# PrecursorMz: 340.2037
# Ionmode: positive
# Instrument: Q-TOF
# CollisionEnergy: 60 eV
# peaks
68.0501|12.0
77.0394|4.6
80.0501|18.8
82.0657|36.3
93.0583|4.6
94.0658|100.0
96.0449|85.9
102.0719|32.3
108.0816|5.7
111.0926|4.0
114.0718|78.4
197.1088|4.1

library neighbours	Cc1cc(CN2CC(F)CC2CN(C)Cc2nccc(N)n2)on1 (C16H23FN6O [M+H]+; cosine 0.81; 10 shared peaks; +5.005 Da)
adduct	[M+H]+
candidate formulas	C17H26FN3O3 (+1.8 ppm), C10H23F2N9O2 (+6.3 ppm), C15H34NO3PS (-9.7 ppm); 28 CHNOPSFCl formulas within 10 ppm
formula	C17H26FN3O3
fragments	114.0718 C6H9FN+; 96.0449 C5H6NO+; 82.0657 C5H8N+
smiles	Cc1cc(CN2CC(F)CC2CNC(=O)C(C)OCC2CC2)on1
